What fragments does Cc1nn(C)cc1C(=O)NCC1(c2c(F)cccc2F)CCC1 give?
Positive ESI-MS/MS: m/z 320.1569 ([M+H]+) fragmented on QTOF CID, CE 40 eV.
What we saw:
> 30 %: 127.0358 [C7H5F2+]; 123.0557 [C6H7N2O+]
5–30 %: 292.1266 [C15H16F2N3O+]; 153.0517 [C9H7F2+]; 140.0823 [C6H10N3O+]; 133.0450 [C9H6F+]; 97.0762 [C5H9N2+]; 82.0284
CCS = 170.9
